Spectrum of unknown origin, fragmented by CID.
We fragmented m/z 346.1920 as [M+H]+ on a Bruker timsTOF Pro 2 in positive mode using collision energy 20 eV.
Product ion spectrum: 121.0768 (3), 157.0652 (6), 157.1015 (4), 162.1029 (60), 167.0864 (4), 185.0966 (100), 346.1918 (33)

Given [M+H]+, one obtains M = 346.1920 - 1.0073 = 345.1847 Da.
Taking C22H23N3O from the 36 candidates at 10 ppm (+1.8 ppm error, RDBE 13).
Major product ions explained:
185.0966 C13H13O+, loss of C9H11N3
167.0864 C13H11+, loss of C9H13N3O
162.1029 C9H12N3+, loss of C13H12O
157.1015 C12H13+, loss of C10H11N3O
157.0652 C11H9O+, loss of C11H15N3
121.0768 C7H9N2+, loss of C15H15NO
Pieces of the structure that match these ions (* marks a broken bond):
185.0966 *C(=O)C1CC12CCCc1ccccc12
162.1029 *N(CCC#N)Cc1ccccn1
157.1015 *C1CC12CCCc1ccccc12
121.0768 *CN(*)Cc1ccccn1
Candidate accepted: O=C(C1CC12CCCc1ccccc12)N(CCC#N)Cc1ccccn1, C22H23N3O.
A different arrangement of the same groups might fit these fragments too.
